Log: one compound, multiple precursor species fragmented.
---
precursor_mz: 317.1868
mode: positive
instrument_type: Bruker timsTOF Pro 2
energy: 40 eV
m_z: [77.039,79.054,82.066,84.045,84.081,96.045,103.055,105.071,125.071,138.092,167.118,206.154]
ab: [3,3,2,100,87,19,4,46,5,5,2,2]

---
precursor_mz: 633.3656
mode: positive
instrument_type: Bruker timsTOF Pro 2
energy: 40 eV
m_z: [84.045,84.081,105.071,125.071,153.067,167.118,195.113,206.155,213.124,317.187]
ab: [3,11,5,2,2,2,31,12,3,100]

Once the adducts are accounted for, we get 316.1795 from 317.1868 as [M+H]+; 316.1792 from 633.3656 as [2M+H]+.
{"formula": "C18H24N2O3", "fragments": "from the [2M+H]+ precursor, 317.187 C18H25N2O3+, 206.155 C13H20NO+, 195.113 C10H15N2O2+, 105.071 C8H9+, 84.081 C5H10N+", "smiles": "C(=O)(C1CCC(=O)N1)N1CCC(OCCc2ccccc2)CC1"}
